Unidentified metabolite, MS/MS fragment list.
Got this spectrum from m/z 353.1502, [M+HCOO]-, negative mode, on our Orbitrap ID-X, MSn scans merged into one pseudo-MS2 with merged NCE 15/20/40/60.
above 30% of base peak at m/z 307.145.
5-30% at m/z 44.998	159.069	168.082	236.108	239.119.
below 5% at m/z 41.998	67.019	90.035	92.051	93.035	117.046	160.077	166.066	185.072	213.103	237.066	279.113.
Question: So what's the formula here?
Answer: C19H20N2O2
Question: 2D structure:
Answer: CCN(C(=O)c1cccc(NC(=O)C2CC2)c1)c1ccccc1
Question: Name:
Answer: 3-[(cyclopropylcarbonyl)amino]-N-ethyl-N-phenylbenzamide
